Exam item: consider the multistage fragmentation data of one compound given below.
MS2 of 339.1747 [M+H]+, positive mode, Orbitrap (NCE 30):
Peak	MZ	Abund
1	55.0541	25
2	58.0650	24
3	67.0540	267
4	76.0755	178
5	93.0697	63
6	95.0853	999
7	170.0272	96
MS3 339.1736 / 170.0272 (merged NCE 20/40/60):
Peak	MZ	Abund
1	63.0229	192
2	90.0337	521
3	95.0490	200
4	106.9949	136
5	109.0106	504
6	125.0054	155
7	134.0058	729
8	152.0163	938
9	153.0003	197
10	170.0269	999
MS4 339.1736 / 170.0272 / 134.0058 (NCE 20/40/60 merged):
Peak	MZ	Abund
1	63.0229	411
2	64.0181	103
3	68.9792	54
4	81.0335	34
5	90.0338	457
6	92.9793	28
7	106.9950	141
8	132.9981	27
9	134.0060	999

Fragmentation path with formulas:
C17H27N2O3S+, minus C10H19NO gives C7H8NO2S+, minus H4O2 gives C7H4NS+
Elemental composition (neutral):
C17H26N2O3S
Enter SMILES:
CN(CCO)S(=O)(=O)c1ccccc1CNC1CCC12CCC2
